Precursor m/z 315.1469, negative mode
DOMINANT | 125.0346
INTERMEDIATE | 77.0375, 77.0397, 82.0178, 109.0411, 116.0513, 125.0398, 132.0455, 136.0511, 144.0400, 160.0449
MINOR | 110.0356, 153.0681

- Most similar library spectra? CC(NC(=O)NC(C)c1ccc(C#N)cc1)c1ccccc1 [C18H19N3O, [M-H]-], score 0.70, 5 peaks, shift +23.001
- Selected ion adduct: [M-H]-
- Candidate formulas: C16H20N4O3 (+2.0 ppm), C12H25FO8 (+2.6 ppm), C14H17FN8 (-5.8 ppm); 36 CHNOPSFCl formulas within 10 ppm
- Provide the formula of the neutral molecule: C16H20N4O3
- Precursor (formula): C16H19N4O3-
- Major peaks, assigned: 136.0511 C6H6N3O-, 132.0455 C8H6NO-, 125.0346 C5H5N2O2-, 116.0513 C8H6N-, 77.0397 C6H5-
- Structure, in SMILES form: Cc1noc(C(NC(=O)CNC(=O)c2ccccc2)C(C)C)n1
- Instrument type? Bruker timsTOF Pro 2
- Energy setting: 60 eV
- Collision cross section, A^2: 180.3
